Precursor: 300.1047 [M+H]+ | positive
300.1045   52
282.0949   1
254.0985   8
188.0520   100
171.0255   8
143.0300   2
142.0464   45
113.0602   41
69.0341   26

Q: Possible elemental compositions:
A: C14H15F2NO4 (+1.7 ppm), C11H20Cl2FN3O (+2.3 ppm), C10H17N7S2 (-4.2 ppm), C12H20F3NS2 (-5.0 ppm); 39 CHNOPSFCl formulas within 10 ppm
Q: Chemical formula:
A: C14H15F2NO4
Q: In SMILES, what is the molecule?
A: O=C(CC1CCOC1)NC(C(=O)O)c1cc(F)ccc1F
Q: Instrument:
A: Bruker timsTOF Pro 2
Q: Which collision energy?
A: 20 eV
Q: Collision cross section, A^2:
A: 166.1
